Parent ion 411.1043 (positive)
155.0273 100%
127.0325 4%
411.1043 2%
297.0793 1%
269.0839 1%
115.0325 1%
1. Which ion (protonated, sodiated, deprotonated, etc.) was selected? [M+H]+
2. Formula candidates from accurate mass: C21H19ClN4OS (+0.5 ppm), C17H18N2O10 (+2.1 ppm), C24H12F2N4O (-2.2 ppm), C19H18N6OS2 (-3.2 ppm), C16H13F3N6O4 (+4.8 ppm); 118 CHNOPSFCl formulas within 5 ppm
3. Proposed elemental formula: C21H19ClN4OS
4. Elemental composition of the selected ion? C21H20ClN4OS+
5. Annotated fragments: 155.0273 C6H7N2OS+, 127.0325 C5H7N2S+
6. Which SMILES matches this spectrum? c1ccc(C2=NN(C(=O)CSc3nccn3C)C(c3ccc(Cl)cc3)C2)cc1
7. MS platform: Orbitrap ID-X
8. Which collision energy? NCE 30%
